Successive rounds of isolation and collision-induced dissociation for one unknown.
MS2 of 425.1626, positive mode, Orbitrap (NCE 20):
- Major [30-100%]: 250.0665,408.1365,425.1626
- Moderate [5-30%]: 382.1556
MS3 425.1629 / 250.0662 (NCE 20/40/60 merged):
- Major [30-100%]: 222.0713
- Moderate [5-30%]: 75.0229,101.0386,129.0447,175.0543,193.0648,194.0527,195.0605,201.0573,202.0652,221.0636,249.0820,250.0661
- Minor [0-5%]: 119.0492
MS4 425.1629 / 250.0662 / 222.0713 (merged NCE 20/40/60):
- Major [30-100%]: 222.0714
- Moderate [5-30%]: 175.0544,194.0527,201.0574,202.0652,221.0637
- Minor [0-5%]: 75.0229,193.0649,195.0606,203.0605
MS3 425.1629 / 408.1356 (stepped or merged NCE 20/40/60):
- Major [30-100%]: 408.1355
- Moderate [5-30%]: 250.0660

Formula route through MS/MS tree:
C22H22FN4O4+, minus C6H13N3O3 gives C16H9FNO+, minus CO gives C15H9FN+
C22H22FN4O4+, minus H3N gives C22H19FN3O4+
Adduct	[M+H]+
Formula	C22H21FN4O4
Smiles	NC(=O)NCCCC(NC(=O)c1cc(-c2ccc(F)cc2)nc2ccccc12)C(=O)O
Name	EiM08-22274
